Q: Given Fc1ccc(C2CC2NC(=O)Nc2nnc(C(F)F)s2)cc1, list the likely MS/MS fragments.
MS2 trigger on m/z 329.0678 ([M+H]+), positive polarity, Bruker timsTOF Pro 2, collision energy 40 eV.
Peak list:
m/z         Intensität  Zuordnung
===================================
73.0198     3
109.0454    5           C7H6F+
132.0032    15          C3H3FN3S+
135.0607    6           C9H8F+
152.0092    100         C3H4F2N3S+
152.0875    3           C9H11FN+
154.0045    4
177.9892    7           C4H2F2N3OS+
Collision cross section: 168.1
